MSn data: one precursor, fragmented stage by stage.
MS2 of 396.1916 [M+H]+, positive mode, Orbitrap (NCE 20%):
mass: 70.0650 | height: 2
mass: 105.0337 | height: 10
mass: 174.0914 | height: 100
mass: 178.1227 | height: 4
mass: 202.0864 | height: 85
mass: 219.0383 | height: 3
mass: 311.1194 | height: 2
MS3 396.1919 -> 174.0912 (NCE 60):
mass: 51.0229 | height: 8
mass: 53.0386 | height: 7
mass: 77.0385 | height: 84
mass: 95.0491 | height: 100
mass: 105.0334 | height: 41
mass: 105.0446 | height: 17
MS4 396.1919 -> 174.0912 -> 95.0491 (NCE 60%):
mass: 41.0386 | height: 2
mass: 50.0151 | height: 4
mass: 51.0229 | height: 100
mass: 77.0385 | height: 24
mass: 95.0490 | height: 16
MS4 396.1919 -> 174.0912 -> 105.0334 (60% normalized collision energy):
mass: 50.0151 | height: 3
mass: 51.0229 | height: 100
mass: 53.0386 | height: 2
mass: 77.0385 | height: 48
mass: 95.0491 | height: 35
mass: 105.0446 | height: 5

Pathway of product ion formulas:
C22H26N3O4+ -(C11H14N2O3)-> C11H12NO+ -(C5H5N)-> C6H7O+
C22H26N3O4+ -(C11H14N2O3)-> C11H12NO+ -(C4H7N)-> C7H5O+
Neutral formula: C22H25N3O4
Report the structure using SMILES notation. O=C(NC1CCN(C(=O)c2ccoc2)CC1)C1CCCN1C(=O)c1ccccc1
